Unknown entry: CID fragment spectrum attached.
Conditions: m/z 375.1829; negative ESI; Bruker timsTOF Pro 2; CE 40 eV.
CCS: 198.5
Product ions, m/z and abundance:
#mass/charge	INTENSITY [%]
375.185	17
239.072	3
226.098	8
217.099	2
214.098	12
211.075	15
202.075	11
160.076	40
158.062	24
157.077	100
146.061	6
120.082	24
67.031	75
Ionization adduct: [M-H]-. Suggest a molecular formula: C22H24N4O2. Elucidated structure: CCc1ccccc1NC(=O)CN(C)C(=O)c1ccc(Cn2cccn2)cc1.
